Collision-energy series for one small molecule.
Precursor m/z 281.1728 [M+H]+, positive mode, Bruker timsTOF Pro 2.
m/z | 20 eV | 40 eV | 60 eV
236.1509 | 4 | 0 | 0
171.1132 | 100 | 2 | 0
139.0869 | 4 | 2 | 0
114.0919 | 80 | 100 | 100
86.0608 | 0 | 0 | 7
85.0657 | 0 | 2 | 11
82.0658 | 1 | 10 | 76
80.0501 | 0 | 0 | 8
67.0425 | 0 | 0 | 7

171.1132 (C8H15N2O2+) is most intense at low collision energy but is overtaken by 114.0919 (C6H12NO+) at high collision energy.
fragments	171.1132 C8H15N2O2+; 114.0919 C6H12NO+; 85.0657 C5H9O+; 82.0658 C5H8N+
formula	C12H20N6O2
smiles	COCC1(C(N)=O)CCCN1Cc1nnnn1C1CC1
